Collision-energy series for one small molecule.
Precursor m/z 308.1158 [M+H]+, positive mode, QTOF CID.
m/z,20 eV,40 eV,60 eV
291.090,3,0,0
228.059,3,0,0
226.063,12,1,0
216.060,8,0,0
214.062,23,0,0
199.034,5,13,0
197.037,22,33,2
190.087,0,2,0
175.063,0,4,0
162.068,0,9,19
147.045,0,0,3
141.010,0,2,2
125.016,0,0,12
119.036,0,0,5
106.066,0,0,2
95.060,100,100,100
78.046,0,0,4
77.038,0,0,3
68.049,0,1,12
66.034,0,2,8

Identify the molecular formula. C15H18ClN3O2. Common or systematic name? [2-(8-chloro-2,3-dihydro-1,4-benzodioxin-6-yl)ethyl][(3-methyl-1H-pyrazol-4-yl)methyl]amine. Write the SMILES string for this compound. Cc1n[nH]cc1CNCCc1cc(Cl)c2c(c1)OCCO2.
